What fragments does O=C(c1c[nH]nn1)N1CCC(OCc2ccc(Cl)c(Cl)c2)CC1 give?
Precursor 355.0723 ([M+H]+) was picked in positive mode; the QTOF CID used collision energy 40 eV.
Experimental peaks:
msms = {70.029: (2, "C3H4NO+"), 82.066: (6, "C5H8N+"), 84.081: (4, "C5H10N+"), 96.020: (6, "C3H2N3O+"), 123.000: (3, "C7H4Cl+"), 158.977: (100, "C7H5Cl2+")}
Collision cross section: 179.0
